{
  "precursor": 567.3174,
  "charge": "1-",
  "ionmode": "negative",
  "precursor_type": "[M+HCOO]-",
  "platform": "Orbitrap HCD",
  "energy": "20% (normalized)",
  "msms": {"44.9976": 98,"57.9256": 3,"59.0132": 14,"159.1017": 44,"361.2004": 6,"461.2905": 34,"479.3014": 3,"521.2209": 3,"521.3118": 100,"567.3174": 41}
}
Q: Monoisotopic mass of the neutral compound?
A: 522.3193
Q: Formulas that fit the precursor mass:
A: C22H47Cl2F3N6 (+0.1 ppm), C29H46O8 (-0.1 ppm), C25H42F4N4O3 (-0.2 ppm), C27H46ClF3N2O2 (-1.5 ppm), C23H42N10O2S (-4.0 ppm); 70 CHNOPSFCl formulas within 5 ppm
Q: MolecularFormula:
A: C29H46O8
Q: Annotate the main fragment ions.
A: 521.3118 C29H45O8-, 461.2905 C27H41O6-, 361.2004 C21H29O5-, 59.0132 C2H3O2-, 44.9976 CHO2-
Q: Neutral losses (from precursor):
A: CH2O2 (formic acid from the adduct) to 521.3118
Q: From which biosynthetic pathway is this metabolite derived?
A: Terpenoids; Steroids; Ecdysteroids
Q: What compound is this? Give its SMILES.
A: CC(=O)OC1CC2(C)C(CC1O)C(=O)C=C1C2CCC2(C)C(C(C)(O)C(O)CCC(C)(C)O)CCC12O
Q: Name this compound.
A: 2-O-Acetyl-20-hydroxyecdysone
Q: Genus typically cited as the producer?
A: Rhaponticum
